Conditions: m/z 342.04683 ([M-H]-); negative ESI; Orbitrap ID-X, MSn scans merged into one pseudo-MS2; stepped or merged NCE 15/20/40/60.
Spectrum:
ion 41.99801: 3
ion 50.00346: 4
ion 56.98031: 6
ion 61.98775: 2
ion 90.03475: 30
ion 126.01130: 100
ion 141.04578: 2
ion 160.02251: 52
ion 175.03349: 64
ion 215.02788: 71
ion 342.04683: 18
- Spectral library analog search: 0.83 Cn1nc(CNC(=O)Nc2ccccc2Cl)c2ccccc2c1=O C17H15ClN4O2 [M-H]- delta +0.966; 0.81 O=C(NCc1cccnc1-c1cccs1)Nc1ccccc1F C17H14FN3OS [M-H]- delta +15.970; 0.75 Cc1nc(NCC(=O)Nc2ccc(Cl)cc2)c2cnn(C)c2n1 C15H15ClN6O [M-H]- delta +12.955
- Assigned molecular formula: C17H14ClN3OS
- Annotate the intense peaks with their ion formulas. 215.02788 C11H7N2OS-, 160.02251 C9H6NS-, 126.01130 C6H5ClN-, 90.03475 C6H4N-, 41.99801 CNO-
- Structure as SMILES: c1csc(-c2cc(CNC(=O)Nc3ccccc3Cl)ccn2)c1
